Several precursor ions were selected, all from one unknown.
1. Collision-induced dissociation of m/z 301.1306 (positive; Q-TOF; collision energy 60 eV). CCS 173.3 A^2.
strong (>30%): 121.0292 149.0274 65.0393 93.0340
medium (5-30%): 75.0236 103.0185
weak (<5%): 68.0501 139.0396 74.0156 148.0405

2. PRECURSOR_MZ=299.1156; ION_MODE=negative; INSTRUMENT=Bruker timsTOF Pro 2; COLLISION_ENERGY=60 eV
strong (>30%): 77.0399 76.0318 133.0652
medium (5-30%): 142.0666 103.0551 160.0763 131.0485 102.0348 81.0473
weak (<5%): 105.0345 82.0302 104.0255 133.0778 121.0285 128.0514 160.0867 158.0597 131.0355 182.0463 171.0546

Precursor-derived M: 300.1233 from 301.1306 as [M+H]+; 300.1229 from 299.1156 as [M-H]-.
formula: C15H16N4O3
fragments: from the [M+H]+ precursor, 121.0292 C7H5O2+, 103.0185 C7H3O+, 93.0340 C6H5O+, 75.0236 C6H3+, 68.0501 C4H6N+
smiles: Cn1cc(CN(C(=O)c2ccc(C(=O)O)cc2)C2CC2)nn1
name: 4-{cyclopropyl[(1-methyl-1H-1,2,3-triazol-4-yl)methyl]carbamoyl}benzoic acid
